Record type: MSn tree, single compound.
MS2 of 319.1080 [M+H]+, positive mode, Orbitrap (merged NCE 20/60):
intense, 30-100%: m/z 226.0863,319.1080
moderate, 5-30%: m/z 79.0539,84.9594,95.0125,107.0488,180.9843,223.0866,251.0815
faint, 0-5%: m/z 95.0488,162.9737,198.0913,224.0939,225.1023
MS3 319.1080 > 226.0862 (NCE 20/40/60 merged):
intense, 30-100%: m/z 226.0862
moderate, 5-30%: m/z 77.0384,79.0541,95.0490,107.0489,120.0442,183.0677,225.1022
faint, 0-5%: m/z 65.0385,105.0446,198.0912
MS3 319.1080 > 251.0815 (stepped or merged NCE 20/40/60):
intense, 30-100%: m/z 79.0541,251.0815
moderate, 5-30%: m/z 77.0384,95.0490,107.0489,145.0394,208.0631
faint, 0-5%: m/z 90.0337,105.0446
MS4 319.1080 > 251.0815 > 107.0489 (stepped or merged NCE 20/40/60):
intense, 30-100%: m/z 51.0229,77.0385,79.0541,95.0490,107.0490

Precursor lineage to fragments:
C19H15N2O3+ -(C4H4O)-> C15H11N2O2+
{"formula": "C19H14N2O3", "smiles": "Cc1ccc2nc(-c3ccc(NC(=O)c4ccco4)cc3)oc2c1"}
